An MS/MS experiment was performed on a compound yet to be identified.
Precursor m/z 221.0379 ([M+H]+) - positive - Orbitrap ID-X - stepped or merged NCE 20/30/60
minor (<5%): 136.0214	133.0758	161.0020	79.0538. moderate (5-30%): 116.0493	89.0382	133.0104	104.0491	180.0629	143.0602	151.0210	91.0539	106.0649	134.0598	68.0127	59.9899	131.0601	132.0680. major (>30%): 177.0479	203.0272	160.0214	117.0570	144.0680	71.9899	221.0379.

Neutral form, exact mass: 220.0306. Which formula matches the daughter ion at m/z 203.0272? C10H7N2OS+. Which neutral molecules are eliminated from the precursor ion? H2O (water) to 203.0272; CO2 (carbon dioxide) to 177.0479. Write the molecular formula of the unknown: C10H8N2O2S. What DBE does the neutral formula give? 8. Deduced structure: Nc1c(-c2ccccc2)nsc1C(=O)O.
